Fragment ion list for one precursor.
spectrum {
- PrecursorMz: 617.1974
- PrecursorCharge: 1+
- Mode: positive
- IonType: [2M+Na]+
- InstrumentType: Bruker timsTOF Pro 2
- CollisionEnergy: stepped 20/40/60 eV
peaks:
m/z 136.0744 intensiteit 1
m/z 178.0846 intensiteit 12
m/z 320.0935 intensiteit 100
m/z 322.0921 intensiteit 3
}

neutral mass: 297.1035
precursor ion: C28H38N2NaO8S2+
fragments: 320.0935 C14H19NNaO4S+, 178.0846 C8H13NNaO2+
formula: C14H19NO4S
rdbe: 6
groups: carboxylic acid, amide, thiophene
smiles: Cc1ccc(C(=O)N(CCC(=O)O)CC2CCCO2)s1
